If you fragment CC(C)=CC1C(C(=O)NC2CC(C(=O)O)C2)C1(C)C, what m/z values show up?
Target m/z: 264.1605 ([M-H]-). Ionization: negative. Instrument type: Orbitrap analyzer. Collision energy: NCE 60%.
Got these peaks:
DOMINANT (>30%): 41.9981, 114.0554, 71.0133.
